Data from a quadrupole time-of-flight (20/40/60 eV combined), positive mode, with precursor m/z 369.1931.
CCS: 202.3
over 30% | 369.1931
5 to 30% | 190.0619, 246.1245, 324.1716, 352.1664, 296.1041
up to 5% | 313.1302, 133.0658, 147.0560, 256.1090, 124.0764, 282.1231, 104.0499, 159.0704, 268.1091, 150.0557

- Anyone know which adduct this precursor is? [M+H]+
- What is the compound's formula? C20H24N4O3
- Structural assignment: NC(=O)c1ccc(NC(=O)c2coc(CC3CC3)n2)cc1N1CCCCC1
- What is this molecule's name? N-[4-carbamoyl-3-(piperidin-1-yl)phenyl]-2-(cyclopropylmethyl)-1,3-oxazole-4-carboxamide
